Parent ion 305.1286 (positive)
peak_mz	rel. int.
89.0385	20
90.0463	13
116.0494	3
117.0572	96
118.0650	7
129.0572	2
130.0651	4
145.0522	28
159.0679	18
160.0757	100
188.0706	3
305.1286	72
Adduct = [M+H]+
Neutral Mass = 304.1212
Candidate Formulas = C11H18ClFN6O (-0.5 ppm), C19H16N2O2 (+0.5 ppm), C13H21ClF4O (-1.3 ppm), C11H20N4O4S (+2.6 ppm); 22 CHNOPSFCl formulas within 5 ppm
Formula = C19H16N2O2
Smiles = COc1ccc2nccc(C(=O)N3Cc4ccccc4C3)c2c1
Instrument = Orbitrap ID-X, MSn scans merged into one pseudo-MS2
Collision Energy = stepped or merged NCE 20/40/45/60
